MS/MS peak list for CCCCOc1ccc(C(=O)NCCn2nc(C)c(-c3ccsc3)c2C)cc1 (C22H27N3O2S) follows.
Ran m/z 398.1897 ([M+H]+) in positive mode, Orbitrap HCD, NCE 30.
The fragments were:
m/z 220.1331(100%)[C13H18NO2+] 177.0908(49%)[C11H13O2+] 398.1892(9%)[C22H28N3O2S+] 121.0282(8%)[C7H5O2+] 164.0704(5%)[C9H10NO2+] 205.0794(3%)[C11H13N2S+] 213.1259(3%)[C13H15N3+] 135.0802(2%)[C9H11O+]
